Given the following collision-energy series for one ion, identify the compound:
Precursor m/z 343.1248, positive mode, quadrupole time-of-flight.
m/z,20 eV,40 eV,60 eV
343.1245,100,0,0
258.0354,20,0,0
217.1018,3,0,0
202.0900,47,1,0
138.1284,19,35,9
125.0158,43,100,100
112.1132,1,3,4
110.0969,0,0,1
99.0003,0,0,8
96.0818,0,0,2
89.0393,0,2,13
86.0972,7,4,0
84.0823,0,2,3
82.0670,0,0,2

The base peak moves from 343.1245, C16H24ClN2O2S+, at the lowest energy to 125.0158, C7H6Cl+, at the highest.
{"adduct": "[M+H]+", "fragments": "258.0354 C11H13ClNO2S+; 202.0900 C9H16NO2S+; 138.1284 C9H16N+; 125.0158 C7H6Cl+; 89.0393 C7H5+", "formula": "C16H23ClN2O2S", "smiles": "O=S1(=O)CC(NCc2ccc(Cl)cc2)C(N2CCCCC2)C1"}
